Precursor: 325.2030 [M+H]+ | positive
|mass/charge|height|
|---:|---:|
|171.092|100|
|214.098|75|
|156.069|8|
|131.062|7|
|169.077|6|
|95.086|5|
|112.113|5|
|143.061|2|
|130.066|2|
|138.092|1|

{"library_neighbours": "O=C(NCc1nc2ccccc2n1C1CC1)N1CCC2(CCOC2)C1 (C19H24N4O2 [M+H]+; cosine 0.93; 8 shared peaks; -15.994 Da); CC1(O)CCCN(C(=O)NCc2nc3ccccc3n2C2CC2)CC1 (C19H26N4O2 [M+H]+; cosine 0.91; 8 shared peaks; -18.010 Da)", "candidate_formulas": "C19H24N4O (+2.2 ppm), C9H22F2N10O (+3.4 ppm), C14H24F4N4 (+6.2 ppm), C16H30F2O2S (+7.0 ppm); 24 CHNOPSFCl formulas within 10 ppm", "formula": "C19H24N4O", "smiles": "O=C(NCc1nc2ccccc2n1C1CC1)N1CCCC2(CC2)C1", "instrument": "Bruker timsTOF Pro 2", "collision_energy": "40 eV", "ccs": "183.2"}
